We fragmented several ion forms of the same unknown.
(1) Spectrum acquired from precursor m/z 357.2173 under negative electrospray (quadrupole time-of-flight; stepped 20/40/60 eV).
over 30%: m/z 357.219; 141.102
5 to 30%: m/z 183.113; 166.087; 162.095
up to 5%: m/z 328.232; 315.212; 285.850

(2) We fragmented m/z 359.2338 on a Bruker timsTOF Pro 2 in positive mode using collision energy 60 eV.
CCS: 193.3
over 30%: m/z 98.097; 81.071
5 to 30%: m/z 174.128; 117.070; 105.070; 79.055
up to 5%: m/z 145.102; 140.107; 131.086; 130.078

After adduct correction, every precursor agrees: 358.2246 from 357.2173 as [M-H]-, 358.2265 from 359.2338 as [M+H]+.
1. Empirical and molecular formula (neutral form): C21H30N2O3
2. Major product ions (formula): from the [M-H]- precursor, 183.113 C9H15N2O2-, 166.087 C9H12NO2-, 162.095 C10H12NO-, 141.102 C7H13N2O-
3. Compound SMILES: C(C)(=O)NC(C(=O)N1CCC(c2ccccc2CO)CC1)C1CCCC1
